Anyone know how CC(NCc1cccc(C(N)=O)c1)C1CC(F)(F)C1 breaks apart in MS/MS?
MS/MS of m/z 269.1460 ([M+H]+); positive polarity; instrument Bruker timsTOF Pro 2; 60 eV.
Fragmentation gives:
mz,intensity,formula
77.0393,84,
78.0345,18,
79.0550,56,
89.0391,13,C7H5+
104.0502,12,
106.0657,100,C7H8N+
116.0504,13,
134.0606,42,C8H8NO+
